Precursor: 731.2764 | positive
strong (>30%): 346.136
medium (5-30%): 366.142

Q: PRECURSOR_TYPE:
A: [2M+H]+
Q: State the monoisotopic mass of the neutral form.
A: 365.1351
Q: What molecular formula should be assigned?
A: C18H18F3N3O2
Q: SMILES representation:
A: Cc1cc(C(=O)N2CCN(c3ccc(C(F)(F)F)cc3)CC2)cc(O)n1
Q: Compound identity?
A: 6-methyl-4-{4-[4-(trifluoromethyl)phenyl]piperazine-1-carbonyl}pyridin-2-ol
Q: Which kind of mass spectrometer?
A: Bruker timsTOF Pro 2
Q: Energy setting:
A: 20 eV
Q: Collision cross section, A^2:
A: 257.3
